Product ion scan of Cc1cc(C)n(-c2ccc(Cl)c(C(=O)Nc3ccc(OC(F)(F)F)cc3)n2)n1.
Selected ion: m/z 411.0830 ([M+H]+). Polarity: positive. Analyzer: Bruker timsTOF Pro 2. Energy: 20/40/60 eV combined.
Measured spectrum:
**HIGH** 171.0795,206.0483,411.0833
**MID** 170.0716,234.0436,393.0728
Collision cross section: 194.2
